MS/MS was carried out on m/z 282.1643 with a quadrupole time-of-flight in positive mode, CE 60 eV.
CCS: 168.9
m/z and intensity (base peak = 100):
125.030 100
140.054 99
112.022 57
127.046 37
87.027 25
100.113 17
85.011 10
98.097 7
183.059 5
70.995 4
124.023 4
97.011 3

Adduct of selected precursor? [M+H]+. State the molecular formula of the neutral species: C14H23N3OS. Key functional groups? urea; thiazole. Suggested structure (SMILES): CCc1cnc(CCNC(=O)N2CCCCCC2)s1. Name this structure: N-[2-(5-ethyl-1,3-thiazol-2-yl)ethyl]azepane-1-carboxamide.
